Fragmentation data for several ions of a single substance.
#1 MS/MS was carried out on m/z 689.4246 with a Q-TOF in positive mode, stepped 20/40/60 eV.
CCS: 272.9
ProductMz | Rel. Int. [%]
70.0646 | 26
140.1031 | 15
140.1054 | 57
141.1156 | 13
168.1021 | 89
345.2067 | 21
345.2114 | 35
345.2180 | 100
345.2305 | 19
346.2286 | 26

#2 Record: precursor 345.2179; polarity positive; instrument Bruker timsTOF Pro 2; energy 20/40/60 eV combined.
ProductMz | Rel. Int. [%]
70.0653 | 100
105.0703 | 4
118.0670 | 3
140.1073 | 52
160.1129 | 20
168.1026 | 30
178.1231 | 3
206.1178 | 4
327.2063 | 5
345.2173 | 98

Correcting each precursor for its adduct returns 344.2087 from 689.4246 as [2M+H]+, 344.2106 from 345.2179 as [M+H]+.
FORMULA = C20H28N2O3
FRAGMENTS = from the [2M+H]+ precursor, 345.2180 C20H29N2O3+; 168.1021 C9H14NO2+; 140.1054 C8H14NO+; 70.0646 C4H8N+
SMILES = CCCC(=O)N1CCCC1C(=O)N1CC(C)OC(c2ccccc2)C1
